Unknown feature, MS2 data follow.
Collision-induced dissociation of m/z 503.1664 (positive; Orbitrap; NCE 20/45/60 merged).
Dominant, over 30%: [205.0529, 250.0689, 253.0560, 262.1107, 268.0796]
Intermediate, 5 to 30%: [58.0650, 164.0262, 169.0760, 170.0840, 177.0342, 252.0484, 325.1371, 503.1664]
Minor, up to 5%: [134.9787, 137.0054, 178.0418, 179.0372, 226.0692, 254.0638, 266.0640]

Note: [M+H]+ assumed; M = 503.1664 - 1.0073 = 502.1591 Da.
5 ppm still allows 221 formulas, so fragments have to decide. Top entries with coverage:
C27H27N4O2PS -0.2 ppm, 99%
C18H25ClF2N10OS +0.2 ppm, 100%
C28H27ClN4OS -0.6 ppm, 100%
C17H25F2N10O2PS +0.6 ppm, 100%
Result: C28H27ClN4OS (-0.6 ppm, RDBE 17). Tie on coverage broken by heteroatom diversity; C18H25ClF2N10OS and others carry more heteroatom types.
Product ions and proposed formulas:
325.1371 C19H21N2OS+, loss of C9H7ClN2
268.0796 C16H14NOS+, loss of C12H14ClN3
262.1107 C14H17ClN3+, loss of C14H11NOS
250.0689 C16H12NS+, loss of C12H16ClN3O
205.0529 C11H10ClN2+, loss of C17H18N2OS
164.0262 C9H7ClN+, loss of C19H21N3OS
58.0650 C3H8N+, loss of C25H20ClN3OS
Formula C28H27ClN4OS - structure Cc1ccc(NCCN(C)CCNc2ccnc3cc(Cl)ccc23)c2c(=O)c3ccccc3sc12.
